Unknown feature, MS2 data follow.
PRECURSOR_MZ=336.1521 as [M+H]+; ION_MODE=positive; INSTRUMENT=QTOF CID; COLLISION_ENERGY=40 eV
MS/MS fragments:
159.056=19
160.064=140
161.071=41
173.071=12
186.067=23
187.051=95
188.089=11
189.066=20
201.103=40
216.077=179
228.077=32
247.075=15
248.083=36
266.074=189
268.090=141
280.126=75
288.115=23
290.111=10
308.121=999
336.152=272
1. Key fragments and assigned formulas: 308.121 C15H16F2N3O2+; 266.074 C12H10F2N3O2+; 216.077 C11H10N3O2+
2. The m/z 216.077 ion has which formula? C11H10N3O2+
3. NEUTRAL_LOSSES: C2H4 (ethylene) to 308.121
4. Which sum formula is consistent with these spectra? C17H19F2N3O2
5. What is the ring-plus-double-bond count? 9
6. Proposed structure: Cc1nc2cc(C(=O)N(CC(F)F)CC3CCC3)ccc2c(=O)[nH]1
